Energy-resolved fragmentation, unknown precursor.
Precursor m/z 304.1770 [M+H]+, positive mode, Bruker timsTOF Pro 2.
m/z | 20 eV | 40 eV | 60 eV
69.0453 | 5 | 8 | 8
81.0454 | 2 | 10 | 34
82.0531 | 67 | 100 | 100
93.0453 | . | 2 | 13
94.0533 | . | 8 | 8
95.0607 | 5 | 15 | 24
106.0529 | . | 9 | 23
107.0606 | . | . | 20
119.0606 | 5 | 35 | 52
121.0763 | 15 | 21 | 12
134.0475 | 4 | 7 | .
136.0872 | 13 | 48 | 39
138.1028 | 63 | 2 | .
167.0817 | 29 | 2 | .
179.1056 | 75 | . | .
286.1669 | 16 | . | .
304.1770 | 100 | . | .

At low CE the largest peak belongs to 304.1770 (C15H22N5O2+); by high CE, 82.0531 (C4H6N2+) is largest.
formula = C15H21N5O2
smiles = Cc1nn(C)c(C)c1OCC(=O)N1CCCC1c1ncc[nH]1
